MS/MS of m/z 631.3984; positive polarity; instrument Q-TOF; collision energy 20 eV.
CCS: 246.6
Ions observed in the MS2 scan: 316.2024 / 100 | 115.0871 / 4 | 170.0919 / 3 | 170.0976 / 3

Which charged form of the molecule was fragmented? [2M+H]+. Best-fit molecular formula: C18H25N3O2. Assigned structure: O=C1CN(C(=O)NCCC2CC2Cc2ccccc2)CCCN1.
